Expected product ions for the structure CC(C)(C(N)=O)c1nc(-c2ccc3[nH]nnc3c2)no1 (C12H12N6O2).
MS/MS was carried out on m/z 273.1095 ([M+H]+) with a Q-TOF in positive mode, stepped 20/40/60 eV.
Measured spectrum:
pic 86.0612 intensité 56 C4H8NO+,
pic 90.0347 intensité 16,
pic 105.0457 intensité 20 C6H5N2+,
pic 114.0554 intensité 12,
pic 130.0408 intensité 17,
pic 160.0626 intensité 100 C7H6N5+,
pic 186.0423 intensité 46 C8H4N5O+,
pic 200.0932 intensité 62 C10H10N5+
CCS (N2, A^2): 223.3
